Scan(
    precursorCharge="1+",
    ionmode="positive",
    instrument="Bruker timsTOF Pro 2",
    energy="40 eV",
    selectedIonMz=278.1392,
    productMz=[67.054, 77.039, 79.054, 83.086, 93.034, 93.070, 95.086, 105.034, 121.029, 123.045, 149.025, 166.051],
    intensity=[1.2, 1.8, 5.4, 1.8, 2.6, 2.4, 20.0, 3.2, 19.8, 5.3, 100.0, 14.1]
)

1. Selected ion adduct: [M+H]+
2. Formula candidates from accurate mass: C15H19NO4 (+1.9 ppm), C13H24FNS2 (-5.4 ppm), C13H16FN5O (-7.1 ppm); 15 CHNOPSFCl formulas within 10 ppm
3. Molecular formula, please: C15H19NO4
4. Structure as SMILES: CCC1CC(NC(=O)c2ccc(C(=O)O)cc2)CCO1
